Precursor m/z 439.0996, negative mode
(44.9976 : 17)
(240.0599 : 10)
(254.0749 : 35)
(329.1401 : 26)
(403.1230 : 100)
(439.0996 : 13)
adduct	[M+Cl]-
formula	C22H20N4O2S
smiles	COc1ccc(NC(=O)CSc2cc(C)nc3c(-c4ccccc4)cnn23)cc1
instrument	Orbitrap ID-X
collision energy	15% (normalized)
